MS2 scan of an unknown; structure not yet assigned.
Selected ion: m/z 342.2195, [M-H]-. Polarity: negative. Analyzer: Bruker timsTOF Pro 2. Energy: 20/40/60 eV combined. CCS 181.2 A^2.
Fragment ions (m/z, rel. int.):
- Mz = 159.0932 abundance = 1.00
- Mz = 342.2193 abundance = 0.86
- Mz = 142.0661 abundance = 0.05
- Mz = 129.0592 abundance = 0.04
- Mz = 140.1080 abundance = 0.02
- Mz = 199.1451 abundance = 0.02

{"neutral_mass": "343.2260", "formula": "C20H29N3O2", "rdbe": "8", "smiles": "CC(O)(CNC(=O)NCCc1c[nH]c2ccccc12)C1CCCCC1"}
